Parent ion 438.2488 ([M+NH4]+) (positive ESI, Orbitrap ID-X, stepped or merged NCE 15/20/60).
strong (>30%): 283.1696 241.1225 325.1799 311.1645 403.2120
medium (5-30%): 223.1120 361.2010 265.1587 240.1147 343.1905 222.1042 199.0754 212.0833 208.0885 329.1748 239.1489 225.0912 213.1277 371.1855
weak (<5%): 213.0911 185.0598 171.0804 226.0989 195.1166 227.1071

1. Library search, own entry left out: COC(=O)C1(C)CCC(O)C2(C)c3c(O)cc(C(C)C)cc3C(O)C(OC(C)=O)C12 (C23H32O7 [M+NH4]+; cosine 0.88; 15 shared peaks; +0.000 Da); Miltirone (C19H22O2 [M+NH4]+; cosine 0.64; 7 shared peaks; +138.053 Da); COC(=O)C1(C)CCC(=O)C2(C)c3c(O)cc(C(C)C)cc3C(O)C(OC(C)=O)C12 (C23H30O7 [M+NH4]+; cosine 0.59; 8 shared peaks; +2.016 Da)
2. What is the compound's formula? C23H32O7
3. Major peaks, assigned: 325.1799 C21H25O3+, 283.1696 C19H23O2+, 241.1225 C16H17O2+
4. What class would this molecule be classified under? Lipids and lipid-like molecules > Prenol lipids > Diterpenoids
5. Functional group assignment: ester, phenol, alcohol, methoxy, benzene ring
6. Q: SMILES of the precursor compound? COC(=O)C1(C)CCC(O)C2(C)c3cc(O)c(C(C)C)cc3C(O)C(OC(C)=O)C12
